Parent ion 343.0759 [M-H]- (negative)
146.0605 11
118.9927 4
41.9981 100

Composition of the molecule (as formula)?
C17H16N2O4S
Top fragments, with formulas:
146.0605 C9H8NO-; 41.9981 CNO-
Substructure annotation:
carboxylic acid; amide; lactam; benzene ring; thiophene
Output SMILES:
O=C(O)CC(NC(=O)c1ccc2c(c1)CCC(=O)N2)c1cccs1
Instrument:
Orbitrap ID-X
Energy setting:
60% (normalized)
